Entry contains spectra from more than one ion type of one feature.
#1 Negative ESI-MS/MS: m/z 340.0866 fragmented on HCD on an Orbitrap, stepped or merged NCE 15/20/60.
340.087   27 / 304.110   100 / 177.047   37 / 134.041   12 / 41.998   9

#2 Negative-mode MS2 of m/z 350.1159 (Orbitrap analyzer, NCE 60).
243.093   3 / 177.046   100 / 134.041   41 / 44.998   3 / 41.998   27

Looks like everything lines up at 305.1172 from 340.0866 as [M+Cl]-, 305.1177 from 350.1159 as [M+HCOO]- neutral.
{"formula": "C15H16FN3O3", "fragments": "from the [M+HCOO]- precursor, 134.041 C8H5FN-; 41.998 CNO-", "smiles": "NC(=O)C1(O)CCN(C(=O)c2cc3c(F)cccc3[nH]2)CC1"}
